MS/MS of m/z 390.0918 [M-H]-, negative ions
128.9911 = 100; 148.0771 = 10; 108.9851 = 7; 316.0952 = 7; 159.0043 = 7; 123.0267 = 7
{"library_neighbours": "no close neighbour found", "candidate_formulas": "C20H19ClFNO4 (+1.1 ppm), C11H18N7O7P (-3.7 ppm), C20H20Cl2FN3 (-7.0 ppm), C17H23ClFNO4S (-7.6 ppm); 152 CHNOPSFCl formulas within 10 ppm", "formula": "C20H19ClFNO4", "fragments": "316.0952 C20H14NO3-; 148.0771 C9H10NO-; 128.9911 C6H3ClF-; 123.0267 C7H4FO-; 108.9851 C6H2Cl-", "rdbe": "11", "smiles": "Fc1cc(C2OCCC2NC(=O)CCc2ccc(C(=O)O)cc2)ccc1Cl", "instrument": "Bruker timsTOF Pro 2", "collision_energy": "40 eV", "ccs": "195.3"}
